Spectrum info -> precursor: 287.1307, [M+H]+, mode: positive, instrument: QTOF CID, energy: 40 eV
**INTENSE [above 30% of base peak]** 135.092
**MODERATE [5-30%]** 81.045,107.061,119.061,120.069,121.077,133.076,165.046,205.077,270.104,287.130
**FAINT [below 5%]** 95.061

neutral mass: 286.1230
formula: C15H15FN4O
rdbe: 10
smiles: Fc1ccc2oc(NCC3CCc4nccn4C3)nc2c1
